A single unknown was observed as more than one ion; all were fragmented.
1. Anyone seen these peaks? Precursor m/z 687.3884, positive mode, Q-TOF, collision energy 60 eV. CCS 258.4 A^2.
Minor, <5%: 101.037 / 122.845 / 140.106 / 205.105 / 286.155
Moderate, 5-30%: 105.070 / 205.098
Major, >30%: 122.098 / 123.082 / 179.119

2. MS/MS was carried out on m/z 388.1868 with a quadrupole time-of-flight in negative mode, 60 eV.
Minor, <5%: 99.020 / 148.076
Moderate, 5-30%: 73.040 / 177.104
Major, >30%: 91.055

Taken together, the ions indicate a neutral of 343.1906 from 687.3884 as [2M+H]+, 343.1886 from 388.1868 as [M+HCOO]-.
Assigned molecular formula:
C19H25N3O3
What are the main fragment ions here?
from the [M+HCOO]- precursor, 177.104 C10H13N2O-, 91.055 C7H7-, 73.040 C2H5N2O-
Name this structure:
2-({[1-(2,5-dimethylfuran-3-yl)ethyl]carbamoyl}amino)-N-(2-phenylethyl)acetamide
What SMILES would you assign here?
C(CNC(=O)CNC(=O)NC(C)c1cc(C)oc1C)c1ccccc1
